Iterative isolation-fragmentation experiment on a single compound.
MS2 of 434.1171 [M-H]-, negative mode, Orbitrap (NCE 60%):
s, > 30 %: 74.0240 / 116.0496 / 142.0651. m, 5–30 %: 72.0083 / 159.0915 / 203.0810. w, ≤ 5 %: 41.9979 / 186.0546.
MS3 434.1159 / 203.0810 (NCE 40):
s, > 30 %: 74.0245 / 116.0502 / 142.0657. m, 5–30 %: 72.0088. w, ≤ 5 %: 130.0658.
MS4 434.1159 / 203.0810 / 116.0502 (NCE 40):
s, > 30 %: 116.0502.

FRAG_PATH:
C23H20N3O4S-, minus C12H9NO2S gives C11H11N2O2-, minus C3H5NO2 gives C8H6N-
Which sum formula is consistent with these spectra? C23H21N3O4S. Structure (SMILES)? COc1cccc(-c2nc(CC(=O)NC(Cc3c[nH]c4ccccc34)C(=O)O)cs2)c1.
